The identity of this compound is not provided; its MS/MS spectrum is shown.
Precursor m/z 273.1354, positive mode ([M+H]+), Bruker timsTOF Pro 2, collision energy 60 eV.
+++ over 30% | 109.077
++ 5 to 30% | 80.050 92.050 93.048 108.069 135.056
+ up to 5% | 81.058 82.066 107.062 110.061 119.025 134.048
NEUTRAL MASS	272.1273
PRECURSOR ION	C14H17N4O2+
FRAGMENTS	135.056 C7H7N2O+, 109.077 C6H9N2+, 108.069 C6H8N2+, 92.050 C6H6N+, 80.050 C5H6N+
FORMULA	C14H16N4O2
RDBE	9
GROUPS	methoxy, urea, pyridine
SMILES	c1cc(NC(=O)NCc2cccnc2OC)c(C)cn1
